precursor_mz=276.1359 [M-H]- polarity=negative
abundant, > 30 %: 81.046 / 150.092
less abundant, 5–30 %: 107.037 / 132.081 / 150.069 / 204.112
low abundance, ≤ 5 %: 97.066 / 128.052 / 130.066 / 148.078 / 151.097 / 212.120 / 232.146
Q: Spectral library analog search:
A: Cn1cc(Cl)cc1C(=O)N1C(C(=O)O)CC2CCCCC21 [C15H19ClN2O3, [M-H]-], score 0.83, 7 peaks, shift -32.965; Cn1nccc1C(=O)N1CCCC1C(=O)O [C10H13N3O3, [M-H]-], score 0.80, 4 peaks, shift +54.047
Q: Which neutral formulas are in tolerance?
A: C14H19N3O3 (+1.9 ppm), C12H21F2N3S (+2.7 ppm), C12H24NO4P (-4.0 ppm), C13H24ClNO3 (-4.7 ppm), C12H16FN7 (-7.0 ppm); 11 CHNOPSFCl formulas within 10 ppm
Q: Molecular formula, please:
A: C14H19N3O3
Q: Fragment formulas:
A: 232.146 C13H18N3O-, 150.092 C9H12NO-, 150.069 C7H8N3O-, 132.081 C9H10N-, 130.066 C9H8N-, 107.037 C6H5NO-, 81.046 C4H5N2-
Q: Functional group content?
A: carboxylic acid, amide, pyrrolidine, pyrazole
Q: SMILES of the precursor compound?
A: Cn1nccc1C(=O)N1C(C(=O)O)CC2CCCCC21
Q: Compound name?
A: 1-(1-methyl-1H-pyrazole-5-carbonyl)-octahydro-1H-indole-2-carboxylic acid
Q: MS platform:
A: Bruker timsTOF Pro 2
Q: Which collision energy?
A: 40 eV
Q: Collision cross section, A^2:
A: 235.8
